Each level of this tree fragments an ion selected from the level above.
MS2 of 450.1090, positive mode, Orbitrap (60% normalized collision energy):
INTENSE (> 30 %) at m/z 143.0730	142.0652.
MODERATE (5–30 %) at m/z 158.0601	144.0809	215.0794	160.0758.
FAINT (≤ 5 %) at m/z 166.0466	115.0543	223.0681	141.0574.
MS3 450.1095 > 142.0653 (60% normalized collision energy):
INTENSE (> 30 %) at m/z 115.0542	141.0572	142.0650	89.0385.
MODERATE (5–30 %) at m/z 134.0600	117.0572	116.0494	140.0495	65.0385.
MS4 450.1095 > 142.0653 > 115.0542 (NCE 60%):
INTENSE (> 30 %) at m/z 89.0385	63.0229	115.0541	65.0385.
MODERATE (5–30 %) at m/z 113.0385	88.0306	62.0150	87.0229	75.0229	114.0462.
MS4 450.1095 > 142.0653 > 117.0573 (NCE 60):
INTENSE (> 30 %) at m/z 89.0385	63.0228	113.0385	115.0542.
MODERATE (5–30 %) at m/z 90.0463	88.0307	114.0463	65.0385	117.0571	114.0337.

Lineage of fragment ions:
C21H19F3N3O3S+ -(C11H11F3N2O3S)-> C10H8N+ -(CHN)-> C9H7+
C21H19F3N3O3S+ -(C11H11F3N2O3S)-> C10H8N+ -(C2H)-> C8H7N+
Question: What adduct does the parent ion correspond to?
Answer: [M+H]+
Question: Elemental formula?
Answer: C21H18F3N3O3S
Question: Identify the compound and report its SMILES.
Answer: Cc1ccc2ncccc2c1S(=O)(=O)N1CCNC(=O)C1c1ccc(C(F)(F)F)cc1
